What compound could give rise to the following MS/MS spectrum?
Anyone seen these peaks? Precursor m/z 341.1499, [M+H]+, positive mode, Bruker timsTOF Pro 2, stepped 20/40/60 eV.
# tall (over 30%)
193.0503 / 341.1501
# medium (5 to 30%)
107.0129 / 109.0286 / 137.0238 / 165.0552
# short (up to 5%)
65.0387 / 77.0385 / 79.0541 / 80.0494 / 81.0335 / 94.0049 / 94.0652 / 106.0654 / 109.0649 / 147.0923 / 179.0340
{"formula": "C19H20N2O4", "name": "4-[1-(8-methoxy-2,3-dihydro-1,4-benzodioxine-6-carbonyl)pyrrolidin-2-yl]pyridine", "smiles": "COc1cc(C(=O)N2CCCC2c2ccncc2)cc2c1OCCO2"}
